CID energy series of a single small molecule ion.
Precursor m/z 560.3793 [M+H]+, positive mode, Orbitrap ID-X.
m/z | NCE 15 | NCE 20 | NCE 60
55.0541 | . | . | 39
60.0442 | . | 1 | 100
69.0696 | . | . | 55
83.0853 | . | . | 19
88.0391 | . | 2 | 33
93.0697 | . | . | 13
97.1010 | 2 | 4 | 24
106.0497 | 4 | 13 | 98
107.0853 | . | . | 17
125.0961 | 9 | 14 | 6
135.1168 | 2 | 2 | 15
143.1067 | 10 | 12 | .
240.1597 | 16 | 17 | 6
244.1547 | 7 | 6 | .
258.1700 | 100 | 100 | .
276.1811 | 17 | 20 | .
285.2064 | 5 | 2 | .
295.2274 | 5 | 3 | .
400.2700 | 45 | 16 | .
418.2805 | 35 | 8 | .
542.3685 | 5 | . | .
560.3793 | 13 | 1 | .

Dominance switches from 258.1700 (C13H24NO4+) to 60.0442 (C2H6NO+) across the collision energy range.
1. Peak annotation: 418.2805 C21H40NO7+; 400.2700 C21H38NO6+; 276.1811 C13H26NO5+; 258.1700 C13H24NO4+; 240.1597 C13H22NO3+; 143.1067 C8H15O2+; 135.1168 C10H15+; 125.0961 C8H13O+
2. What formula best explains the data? C29H53NO9
3. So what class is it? Amino acids, peptides, and analogues
4. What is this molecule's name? 3-hydroxy-2-[3-[3-(3-hydroxy-6-methylheptanoyl)oxy-6-methylheptanoyl]oxy-8-methylnonanoyl]amino]propanoic acid
5. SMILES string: CC(C)CCCCC(CC(=O)NC(CO)C(=O)O)OC(=O)CC(CCC(C)C)OC(=O)CC(O)CCC(C)C
